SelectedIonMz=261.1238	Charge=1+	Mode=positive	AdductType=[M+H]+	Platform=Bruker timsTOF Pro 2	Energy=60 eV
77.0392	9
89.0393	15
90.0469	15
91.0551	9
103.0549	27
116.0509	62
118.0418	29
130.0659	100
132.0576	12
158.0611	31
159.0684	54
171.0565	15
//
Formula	C14H16N2O3
Smiles	COC(C)C(=O)Nc1cccc2c(=O)n(C)ccc12
Name	2-methoxy-N-(2-methyl-1-oxo-1,2-dihydroisoquinolin-5-yl)propanamide
